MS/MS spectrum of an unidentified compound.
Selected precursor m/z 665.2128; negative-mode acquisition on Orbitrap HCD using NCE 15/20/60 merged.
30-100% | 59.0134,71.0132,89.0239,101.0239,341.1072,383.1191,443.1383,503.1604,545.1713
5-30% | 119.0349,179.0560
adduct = [M-H]-
precursor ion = C24H41O21-
diagnostic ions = 59.0134 = acetate or sugar cross-ring ion
formula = C24H42O21
np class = Carbohydrates; Saccharides
name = Isomaltotetraose
smiles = OCC1OC(OCC2OC(OCC3OC(OCC4OC(O)C(O)C(O)C4O)C(O)C(O)C3O)C(O)C(O)C2O)C(O)C(O)C1O
